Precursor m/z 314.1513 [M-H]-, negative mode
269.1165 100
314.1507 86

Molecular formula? C17H21N3O3. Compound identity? N-[4-(2-hydroxyethoxy)-3-methylphenyl]-4,5,6,7-tetrahydro-2H-indazole-3-carboxamide. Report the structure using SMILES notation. C1CCc2c(n[nH]c2C(=O)Nc2ccc(OCCO)c(C)c2)C1. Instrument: Bruker timsTOF Pro 2. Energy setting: 20 eV. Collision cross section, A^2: 197.7.
